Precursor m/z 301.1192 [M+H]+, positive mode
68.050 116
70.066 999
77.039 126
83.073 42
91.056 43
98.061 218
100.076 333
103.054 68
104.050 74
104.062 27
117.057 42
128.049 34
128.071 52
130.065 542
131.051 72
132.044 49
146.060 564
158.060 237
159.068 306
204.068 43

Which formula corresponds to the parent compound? C16H16N2O4. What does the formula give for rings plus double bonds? 10. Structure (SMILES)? O=C(O)C1CCCN1C(=O)Cn1ccc(=O)c2ccccc21. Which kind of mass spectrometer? Bruker timsTOF Pro 2. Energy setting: 60 eV. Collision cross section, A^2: 166.2.
